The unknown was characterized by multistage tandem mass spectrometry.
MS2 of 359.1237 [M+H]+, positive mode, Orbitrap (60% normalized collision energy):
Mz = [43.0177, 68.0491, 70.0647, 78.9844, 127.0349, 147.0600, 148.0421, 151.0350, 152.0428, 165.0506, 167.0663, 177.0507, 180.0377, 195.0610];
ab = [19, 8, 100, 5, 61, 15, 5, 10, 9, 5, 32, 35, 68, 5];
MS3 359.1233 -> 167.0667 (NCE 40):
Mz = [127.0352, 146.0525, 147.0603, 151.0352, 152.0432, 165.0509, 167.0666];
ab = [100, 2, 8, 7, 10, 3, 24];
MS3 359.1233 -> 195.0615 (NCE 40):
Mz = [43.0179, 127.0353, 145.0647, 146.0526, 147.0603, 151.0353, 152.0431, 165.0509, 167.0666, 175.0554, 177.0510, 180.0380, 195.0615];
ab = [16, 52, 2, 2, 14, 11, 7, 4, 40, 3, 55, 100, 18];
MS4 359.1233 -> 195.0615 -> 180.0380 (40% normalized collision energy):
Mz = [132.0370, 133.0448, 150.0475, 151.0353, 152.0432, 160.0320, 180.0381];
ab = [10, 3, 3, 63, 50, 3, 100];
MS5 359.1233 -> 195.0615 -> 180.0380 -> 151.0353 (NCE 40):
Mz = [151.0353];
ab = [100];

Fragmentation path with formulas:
C16H21F2N2O3S+ -(C6H12N2O3S)-> C10H9F2+
C16H21F2N2O3S+ -(C5H12N2O2S)-> C11H9F2O+ -(CH3)-> C10H6F2O+ -(CHO)-> C9H5F2+
Top-ranked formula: C16H20F2N2O3S. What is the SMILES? C1(NS(C)(=O)=O)CC(NC(=O)C2CC2(C)c2ccc(F)c(F)c2)C1.
